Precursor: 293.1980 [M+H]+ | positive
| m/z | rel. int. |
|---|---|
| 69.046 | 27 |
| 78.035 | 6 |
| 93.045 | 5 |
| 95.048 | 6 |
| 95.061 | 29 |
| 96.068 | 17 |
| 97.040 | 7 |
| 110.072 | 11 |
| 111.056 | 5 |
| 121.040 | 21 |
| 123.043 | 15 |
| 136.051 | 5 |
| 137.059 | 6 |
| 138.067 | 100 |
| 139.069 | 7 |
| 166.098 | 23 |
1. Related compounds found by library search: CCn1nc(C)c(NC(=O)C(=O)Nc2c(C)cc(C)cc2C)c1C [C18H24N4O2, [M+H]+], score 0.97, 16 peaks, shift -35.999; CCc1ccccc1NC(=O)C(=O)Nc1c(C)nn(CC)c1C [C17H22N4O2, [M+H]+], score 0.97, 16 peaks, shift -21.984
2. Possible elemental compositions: C15H24N4O2 (+2.7 ppm), C13H29N2O3P (-2.9 ppm), C14H29ClN2O2 (-3.5 ppm), C10H25ClN8 (+5.7 ppm), C14H28O6 (+7.3 ppm); 11 CHNOPSFCl formulas within 10 ppm
3. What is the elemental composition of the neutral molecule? C15H24N4O2
4. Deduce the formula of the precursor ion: C15H25N4O2+
5. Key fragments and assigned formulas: 166.098 C8H12N3O+; 138.067 C6H8N3O+; 123.043 C7H7O2+; 121.040 C6H5N2O+; 110.072 C5H8N3+; 96.068 C5H8N2+; 95.061 C5H7N2+; 69.046 C3H5N2+
6. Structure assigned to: N-(1-ethyl-3,5-dimethyl-1H-pyrazol-4-yl)-4-(methoxymethyl)-1,2,3,6-tetrahydropyridine-1-carboxamide
7. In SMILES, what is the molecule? C(=O)(Nc1c(C)nn(CC)c1C)N1CC=C(COC)CC1
8. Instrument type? Bruker timsTOF Pro 2
9. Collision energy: 60 eV
10. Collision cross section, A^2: 178.2
